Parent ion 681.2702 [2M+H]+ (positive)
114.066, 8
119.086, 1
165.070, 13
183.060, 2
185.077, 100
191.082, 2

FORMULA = C18H17FN4O2
FRAGMENTS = 165.070 C13H9+; 114.066 C4H8N3O+
SMILES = n1oc(C)nc1CNC(=O)NC(c1ccccc1)c1cccc(F)c1
INSTRUMENT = Bruker timsTOF Pro 2
COLLISION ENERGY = 60 eV
CCS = 256.4
